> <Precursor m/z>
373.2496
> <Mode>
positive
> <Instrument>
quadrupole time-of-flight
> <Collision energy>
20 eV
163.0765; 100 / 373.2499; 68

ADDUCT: [M+H]+
CANDIDATE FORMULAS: C20H37O4P (-1.7 ppm), C21H37ClO3 (-2.1 ppm), C13H34FN6O3P (+2.5 ppm), C22H32N2O3 (+2.8 ppm), C12H30F2N8O3 (+3.8 ppm); 29 CHNOPSFCl formulas within 10 ppm
FORMULA: C22H32N2O3
RDBE: 8
NAME: 1-cyclohexanecarbonyl-N-[(3,4-dihydro-2H-1,5-benzodioxepin-6-yl)methyl]piperidin-4-amine
SMILES: O=C(C1CCCCC1)N1CCC(NCc2cccc3c2OCCCO3)CC1
